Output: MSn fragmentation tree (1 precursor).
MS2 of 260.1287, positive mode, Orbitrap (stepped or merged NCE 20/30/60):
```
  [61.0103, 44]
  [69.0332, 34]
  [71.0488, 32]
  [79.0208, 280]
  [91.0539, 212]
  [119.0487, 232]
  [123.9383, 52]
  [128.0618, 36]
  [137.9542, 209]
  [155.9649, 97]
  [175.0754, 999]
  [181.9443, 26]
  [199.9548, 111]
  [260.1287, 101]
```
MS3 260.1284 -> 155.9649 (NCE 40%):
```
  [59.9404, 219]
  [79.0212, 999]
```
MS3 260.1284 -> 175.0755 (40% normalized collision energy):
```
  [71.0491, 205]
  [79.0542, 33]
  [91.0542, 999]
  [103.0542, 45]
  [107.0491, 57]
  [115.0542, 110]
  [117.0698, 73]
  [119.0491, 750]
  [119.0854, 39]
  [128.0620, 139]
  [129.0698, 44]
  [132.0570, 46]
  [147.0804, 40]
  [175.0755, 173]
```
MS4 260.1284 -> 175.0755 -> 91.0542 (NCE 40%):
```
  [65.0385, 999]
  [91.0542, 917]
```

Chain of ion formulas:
C15H18NO3+ -(C4H7NO)-> C11H11O2+ -(C4H4O2)-> C7H7+
- What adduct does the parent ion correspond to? [M+H-H2O]+
- Elemental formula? C15H19NO4
- Write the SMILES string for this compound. CC(CNC(=O)c1cccc(C2CCOC2)c1)C(=O)O
